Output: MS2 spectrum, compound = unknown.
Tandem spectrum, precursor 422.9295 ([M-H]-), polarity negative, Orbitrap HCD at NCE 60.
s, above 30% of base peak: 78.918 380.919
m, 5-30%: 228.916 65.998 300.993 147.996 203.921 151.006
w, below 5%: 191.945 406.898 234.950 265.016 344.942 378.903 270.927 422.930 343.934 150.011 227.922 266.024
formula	C17H11BrCl2N2O2
groups	ketone, aniline nitrogen, benzene ring, pyridine, aryl chloride, aryl bromide
smiles	CC(=O)c1c(Nc2ccc(Cl)cc2)[nH]c2c(Br)ccc(Cl)c2c1=O
